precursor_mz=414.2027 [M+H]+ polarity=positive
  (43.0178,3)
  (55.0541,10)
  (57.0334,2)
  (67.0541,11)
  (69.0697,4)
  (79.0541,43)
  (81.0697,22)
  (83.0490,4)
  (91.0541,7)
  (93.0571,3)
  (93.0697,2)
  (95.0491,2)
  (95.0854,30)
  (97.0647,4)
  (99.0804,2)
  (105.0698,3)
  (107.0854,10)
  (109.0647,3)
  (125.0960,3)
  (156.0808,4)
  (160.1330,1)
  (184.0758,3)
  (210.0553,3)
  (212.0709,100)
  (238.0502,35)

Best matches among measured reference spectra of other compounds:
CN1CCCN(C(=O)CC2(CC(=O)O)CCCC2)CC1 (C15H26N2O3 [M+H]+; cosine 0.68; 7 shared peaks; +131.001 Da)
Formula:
C22H27N3O5
RDB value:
11
SMILES:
c1cccc(Oc2ccc(NC(=O)NC(CCO)C3CCOCC3)cc2)c1C(N)=O
MS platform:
Orbitrap ID-X
Which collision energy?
NCE 60%
